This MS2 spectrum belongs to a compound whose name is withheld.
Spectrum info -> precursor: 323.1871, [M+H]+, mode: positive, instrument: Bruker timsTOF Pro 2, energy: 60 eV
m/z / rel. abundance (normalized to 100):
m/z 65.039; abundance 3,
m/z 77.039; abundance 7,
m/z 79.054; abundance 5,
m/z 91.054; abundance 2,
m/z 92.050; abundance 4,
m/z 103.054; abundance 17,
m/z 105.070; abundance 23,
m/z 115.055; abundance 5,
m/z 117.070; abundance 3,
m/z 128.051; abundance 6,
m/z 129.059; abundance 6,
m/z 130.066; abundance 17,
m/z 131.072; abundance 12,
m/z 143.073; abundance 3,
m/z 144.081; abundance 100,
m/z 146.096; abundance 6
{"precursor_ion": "C19H23N4O+", "diagnostic_ions": "77.039 = phenyl", "formula": "C19H22N4O", "rdbe": "11", "smiles": "Cc1ncc(C(=O)NC2CN(C)Cc3ccccc32)c(C2CC2)n1"}
